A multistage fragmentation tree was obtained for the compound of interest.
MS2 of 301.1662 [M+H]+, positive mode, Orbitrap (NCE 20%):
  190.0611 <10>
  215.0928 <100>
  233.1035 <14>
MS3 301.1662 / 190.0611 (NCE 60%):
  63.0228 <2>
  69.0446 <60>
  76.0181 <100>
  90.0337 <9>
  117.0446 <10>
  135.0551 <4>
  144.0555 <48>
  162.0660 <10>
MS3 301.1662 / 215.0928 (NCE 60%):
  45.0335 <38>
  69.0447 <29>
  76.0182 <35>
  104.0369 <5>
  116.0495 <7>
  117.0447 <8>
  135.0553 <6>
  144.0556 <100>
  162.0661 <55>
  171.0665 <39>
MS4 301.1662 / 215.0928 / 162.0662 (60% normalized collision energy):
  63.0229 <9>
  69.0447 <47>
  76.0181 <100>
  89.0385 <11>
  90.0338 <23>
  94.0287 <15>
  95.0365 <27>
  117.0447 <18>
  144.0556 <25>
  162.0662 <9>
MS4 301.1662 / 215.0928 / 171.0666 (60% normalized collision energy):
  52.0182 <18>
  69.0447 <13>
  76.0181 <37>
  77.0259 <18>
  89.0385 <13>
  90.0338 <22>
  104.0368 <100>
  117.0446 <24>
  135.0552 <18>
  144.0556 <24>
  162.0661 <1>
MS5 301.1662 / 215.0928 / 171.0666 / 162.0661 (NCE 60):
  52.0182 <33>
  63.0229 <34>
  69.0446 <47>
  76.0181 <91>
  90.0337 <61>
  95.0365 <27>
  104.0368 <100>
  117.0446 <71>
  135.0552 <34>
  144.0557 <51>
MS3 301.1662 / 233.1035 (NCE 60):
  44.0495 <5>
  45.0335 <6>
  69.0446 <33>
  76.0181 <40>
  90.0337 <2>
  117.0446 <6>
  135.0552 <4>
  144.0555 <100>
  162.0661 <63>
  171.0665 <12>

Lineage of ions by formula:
C16H21N4O2+, minus C5H10O gives C11H11N4O+, minus C3H3N gives C8H8N3O+
C16H21N4O2+, minus C5H10O gives C11H11N4O+, minus C2H4O gives C9H7N4+
C16H21N4O2+, minus C5H8 gives C11H13N4O2+
Question: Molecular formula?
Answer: C16H20N4O2
Question: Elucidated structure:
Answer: CCC1(C)COCCN1C(=O)c1cc(-n2cccn2)ccn1
